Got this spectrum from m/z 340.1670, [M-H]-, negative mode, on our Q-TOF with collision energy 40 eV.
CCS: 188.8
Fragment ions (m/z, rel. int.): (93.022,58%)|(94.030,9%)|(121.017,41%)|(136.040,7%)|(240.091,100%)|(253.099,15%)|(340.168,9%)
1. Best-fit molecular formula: C19H23N3O3
2. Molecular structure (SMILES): Cc1ccc(C(CN2CCOCC2)NC(=O)c2cccnc2O)cc1
